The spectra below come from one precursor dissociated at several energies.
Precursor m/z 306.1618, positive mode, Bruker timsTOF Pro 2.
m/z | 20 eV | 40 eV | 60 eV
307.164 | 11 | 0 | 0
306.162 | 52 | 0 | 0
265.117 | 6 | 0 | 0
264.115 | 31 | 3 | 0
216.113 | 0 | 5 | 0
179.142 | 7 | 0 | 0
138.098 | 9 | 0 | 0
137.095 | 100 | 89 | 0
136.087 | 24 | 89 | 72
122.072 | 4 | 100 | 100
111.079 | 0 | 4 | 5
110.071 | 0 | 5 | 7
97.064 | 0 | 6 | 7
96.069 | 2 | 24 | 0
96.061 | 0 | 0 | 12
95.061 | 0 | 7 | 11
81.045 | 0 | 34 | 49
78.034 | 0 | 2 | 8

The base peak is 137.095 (C9H13O+) when the collision energy is low and 122.072 (C6H8N3+) when it is high.
Precursor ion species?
[M+H]+
Determine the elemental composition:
C16H20FN3O2
SMILES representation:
n1nc(C2CC2)n(C)c1COc1ccc(F)cc1OC(C)C
